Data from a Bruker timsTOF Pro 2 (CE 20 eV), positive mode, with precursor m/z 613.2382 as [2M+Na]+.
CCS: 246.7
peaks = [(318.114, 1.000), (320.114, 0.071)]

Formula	C15H21NO3S
Fragments	318.114 C15H21NNaO3S+
